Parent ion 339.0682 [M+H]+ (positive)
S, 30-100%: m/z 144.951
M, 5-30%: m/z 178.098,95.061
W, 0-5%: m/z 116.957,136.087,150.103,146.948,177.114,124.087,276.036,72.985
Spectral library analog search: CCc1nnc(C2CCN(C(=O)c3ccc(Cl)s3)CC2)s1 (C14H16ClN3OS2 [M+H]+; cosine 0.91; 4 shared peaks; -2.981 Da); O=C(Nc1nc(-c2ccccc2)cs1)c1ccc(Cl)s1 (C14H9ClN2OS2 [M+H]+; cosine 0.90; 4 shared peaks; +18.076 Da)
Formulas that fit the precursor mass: C14H15ClN4O2S (+1.5 ppm), C17H8F2N4O2 (-1.8 ppm), C12H6N10O3 (-4.5 ppm), C13H17Cl2F5 (-5.4 ppm), C17H11FN4OS (-8.4 ppm); 118 CHNOPSFCl formulas within 10 ppm
Candidate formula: C14H15ClN4O2S
What's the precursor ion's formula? C14H16ClN4O2S+
Write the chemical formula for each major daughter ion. 178.098 C9H12N3O+, 144.951 C5H2ClOS+, 136.087 C7H10N3+, 116.957 C4H2ClS+, 95.061 C5H7N2+
Which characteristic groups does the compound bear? amide; lactam; thiophene; pyrazole; aryl chloride
SMILES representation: Cn1nccc1C1NC(=O)CCC1NC(=O)c1ccsc1Cl
What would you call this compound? 2-chloro-N-[(2R,3R)-2-(1-methyl-1H-pyrazol-5-yl)-6-oxopiperidin-3-yl]thiophene-3-carboxamide
Instrument: Bruker timsTOF Pro 2
Which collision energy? 40 eV
Collision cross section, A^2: 177.6
